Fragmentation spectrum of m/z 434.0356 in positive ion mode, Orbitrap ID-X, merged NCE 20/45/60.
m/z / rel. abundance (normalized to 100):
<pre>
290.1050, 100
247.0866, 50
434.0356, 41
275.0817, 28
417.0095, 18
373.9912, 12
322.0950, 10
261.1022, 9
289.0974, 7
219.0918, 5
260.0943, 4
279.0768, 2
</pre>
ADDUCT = [M+H]+
NEUTRAL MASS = 433.0287
FORMULA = C18H16IN3O2
GROUPS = amide, methoxy, aniline nitrogen, benzene ring, pyridine
SMILES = COc1cccc(Nc2c(C(N)=O)cnc3c(C)cc(I)cc23)c1
